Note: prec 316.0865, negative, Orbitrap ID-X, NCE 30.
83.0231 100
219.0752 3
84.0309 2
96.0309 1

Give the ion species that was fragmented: [M-H]-. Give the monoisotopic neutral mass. 317.0946. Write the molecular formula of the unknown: C14H15N5O2S. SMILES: COc1cc(CNc2nn[nH]n2)ccc1OCc1cccs1.
